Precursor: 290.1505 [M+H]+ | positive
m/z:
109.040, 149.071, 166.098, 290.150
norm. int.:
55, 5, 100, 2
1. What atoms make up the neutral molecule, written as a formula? C15H19N3O3
2. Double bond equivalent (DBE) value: 8
3. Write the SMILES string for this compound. COc1ccc(OC(C)CNC(=O)c2cc(C)n[nH]2)cc1
4. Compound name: N-[2-(4-methoxyphenoxy)propyl]-3-methyl-1H-pyrazole-5-carboxamide
5. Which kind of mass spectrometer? Bruker timsTOF Pro 2
6. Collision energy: 20 eV
7. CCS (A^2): 171.1
